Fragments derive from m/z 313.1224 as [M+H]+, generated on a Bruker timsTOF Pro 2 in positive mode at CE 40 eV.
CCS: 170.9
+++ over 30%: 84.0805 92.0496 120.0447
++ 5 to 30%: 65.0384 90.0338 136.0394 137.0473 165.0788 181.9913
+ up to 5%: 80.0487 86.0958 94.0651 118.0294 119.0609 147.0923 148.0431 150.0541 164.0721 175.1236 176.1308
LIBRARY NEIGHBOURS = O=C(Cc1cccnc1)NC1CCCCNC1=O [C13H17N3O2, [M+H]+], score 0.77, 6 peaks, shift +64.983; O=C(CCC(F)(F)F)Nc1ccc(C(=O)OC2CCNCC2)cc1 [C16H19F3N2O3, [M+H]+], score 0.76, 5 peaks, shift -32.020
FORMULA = C14H20N2O4S
FRAGMENTS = 120.0447 C7H6NO+, 92.0496 C6H6N+, 84.0805 C5H10N+
GROUPS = ester; aniline nitrogen; sulfonamide; benzene ring; piperidine
SMILES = CCOC(=O)c1cccc(NS(=O)(=O)N2CCCCC2)c1
